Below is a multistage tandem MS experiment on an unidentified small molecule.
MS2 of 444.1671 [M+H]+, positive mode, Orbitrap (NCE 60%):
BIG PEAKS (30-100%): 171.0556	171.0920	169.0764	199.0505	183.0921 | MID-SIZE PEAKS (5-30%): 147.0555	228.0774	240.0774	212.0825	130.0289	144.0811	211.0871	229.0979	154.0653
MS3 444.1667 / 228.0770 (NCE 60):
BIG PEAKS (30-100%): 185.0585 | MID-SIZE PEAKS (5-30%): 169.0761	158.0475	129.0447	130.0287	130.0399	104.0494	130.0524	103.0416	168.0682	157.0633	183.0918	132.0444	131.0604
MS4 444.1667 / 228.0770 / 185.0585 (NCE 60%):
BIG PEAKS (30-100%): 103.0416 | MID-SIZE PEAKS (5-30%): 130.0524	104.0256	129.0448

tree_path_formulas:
C24H22N5O4+, minus C12H12N2O2 gives C12H10N3O2+, minus C2H3O gives C10H7N3O+
Question: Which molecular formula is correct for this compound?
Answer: C24H21N5O4
Question: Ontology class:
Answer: Benzodiazines
Question: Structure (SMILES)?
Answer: CC1NC2N(C1=O)c1ccccc1C21CC2C(=O)N(C)C(O1)c1nc3ccccc3c(=O)n12
Question: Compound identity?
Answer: Cottoquinazoline F
Question: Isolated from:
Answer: Aspergillus fischeri
